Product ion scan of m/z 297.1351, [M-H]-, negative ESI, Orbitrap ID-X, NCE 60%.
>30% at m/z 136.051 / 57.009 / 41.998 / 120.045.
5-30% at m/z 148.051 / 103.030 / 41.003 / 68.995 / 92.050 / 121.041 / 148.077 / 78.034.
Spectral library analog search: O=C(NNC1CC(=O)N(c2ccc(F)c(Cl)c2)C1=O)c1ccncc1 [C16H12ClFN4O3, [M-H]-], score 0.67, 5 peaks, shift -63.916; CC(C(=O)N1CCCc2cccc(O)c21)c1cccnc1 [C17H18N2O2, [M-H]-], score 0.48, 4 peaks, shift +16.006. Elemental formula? C16H18N4O2. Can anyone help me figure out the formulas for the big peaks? 148.077 C9H10NO-, 148.051 C7H6N3O-, 136.051 C6H6N3O-, 121.041 C6H5N2O-, 103.030 C6H3N2-, 57.009 CHN2O-, 41.998 CNO-, 41.003 C2HO-. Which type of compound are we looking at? Pyridinecarboxylic acids and derivatives. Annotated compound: Nialamide. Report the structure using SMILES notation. O=C(CCNNC(=O)c1ccncc1)NCc1ccccc1.
